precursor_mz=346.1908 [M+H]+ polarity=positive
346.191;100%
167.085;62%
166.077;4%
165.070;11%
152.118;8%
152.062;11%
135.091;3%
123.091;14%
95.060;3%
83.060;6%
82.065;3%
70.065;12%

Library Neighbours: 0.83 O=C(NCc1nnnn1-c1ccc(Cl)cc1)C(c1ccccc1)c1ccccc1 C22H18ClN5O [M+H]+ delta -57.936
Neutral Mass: 345.1841
Formula: C22H23N3O
Fragments: 167.085 C13H11+, 165.070 C13H9+, 152.118 C8H14N3+, 123.091 C7H11N2+, 70.065 C4H8N+
Groups: amide; benzene ring; imidazole
Smiles: Cc1nccn1CC1CN(C(=O)C(c2ccccc2)c2ccccc2)C1
Instrument: Orbitrap ID-X
Collision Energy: merged NCE 20/45/60
